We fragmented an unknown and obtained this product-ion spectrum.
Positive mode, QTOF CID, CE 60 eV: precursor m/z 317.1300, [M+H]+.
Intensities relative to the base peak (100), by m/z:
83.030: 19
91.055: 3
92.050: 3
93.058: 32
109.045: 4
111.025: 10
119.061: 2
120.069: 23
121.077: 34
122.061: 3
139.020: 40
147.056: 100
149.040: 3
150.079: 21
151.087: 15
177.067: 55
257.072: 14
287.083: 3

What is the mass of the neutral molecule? 316.1223
Key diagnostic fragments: 109.045 = fluorobenzyl
State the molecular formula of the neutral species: C17H17FN2O3
Number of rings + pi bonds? 10
Notes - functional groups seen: amide, benzene ring, pyridine, aryl fluoride
Enter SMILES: c1nc2c(cc1NC(=O)c1cccc(F)c1OCC)COCC2
